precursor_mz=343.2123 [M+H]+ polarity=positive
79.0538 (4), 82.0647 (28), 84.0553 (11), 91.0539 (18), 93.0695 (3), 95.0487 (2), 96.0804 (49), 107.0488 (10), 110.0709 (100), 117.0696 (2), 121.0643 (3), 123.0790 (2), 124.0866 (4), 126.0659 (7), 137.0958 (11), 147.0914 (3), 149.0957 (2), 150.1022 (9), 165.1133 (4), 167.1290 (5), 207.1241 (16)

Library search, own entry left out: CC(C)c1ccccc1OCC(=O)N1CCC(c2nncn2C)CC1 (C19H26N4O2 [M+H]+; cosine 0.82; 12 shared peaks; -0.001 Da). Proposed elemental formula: C19H26N4O2. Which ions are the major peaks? 207.1241 C10H15N4O+; 137.0958 C9H13O+; 110.0709 C5H8N3+; 107.0488 C7H7O+; 96.0804 C6H10N+; 91.0539 C7H7+; 84.0553 C3H6N3+; 82.0647 C5H8N+. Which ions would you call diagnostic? 91.0539 = benzyl/tropylium. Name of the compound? 1-[4-(4-methyl-4H-1,2,4-triazol-3-yl)piperidin-1-yl]-2-[3-(propan-2-yl)phenoxy]ethan-1-one. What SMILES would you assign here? CC(C)c1cccc(OCC(=O)N2CCC(c3nncn3C)CC2)c1. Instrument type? Orbitrap ID-X. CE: NCE 60%.
